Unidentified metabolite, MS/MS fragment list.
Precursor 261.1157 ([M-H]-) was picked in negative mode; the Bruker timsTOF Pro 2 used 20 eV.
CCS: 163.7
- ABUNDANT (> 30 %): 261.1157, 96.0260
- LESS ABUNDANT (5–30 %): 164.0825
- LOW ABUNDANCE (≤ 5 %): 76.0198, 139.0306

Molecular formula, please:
C13H15FN4O
Tentative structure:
CCn1cc(C(C)NC(=O)c2cncc(F)c2)cn1
